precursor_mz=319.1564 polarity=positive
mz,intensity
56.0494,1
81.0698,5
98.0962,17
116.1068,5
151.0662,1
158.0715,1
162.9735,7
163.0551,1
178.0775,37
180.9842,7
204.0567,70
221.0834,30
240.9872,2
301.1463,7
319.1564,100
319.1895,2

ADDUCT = [M+H]+
FORMULA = C16H19FN4O2
FRAGMENTS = 301.1463 C16H18FN4O+; 221.0834 C10H10FN4O+; 204.0567 C10H7FN3O+; 178.0775 C9H9FN3+; 98.0962 C6H12N+
GROUPS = alcohol; urea; benzene ring; pyrazole; aryl fluoride
SMILES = O=C(Nc1cnn(-c2ccccc2F)c1)NC1CCC(O)CC1
INSTRUMENT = Orbitrap ID-X
COLLISION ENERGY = 20% (normalized)
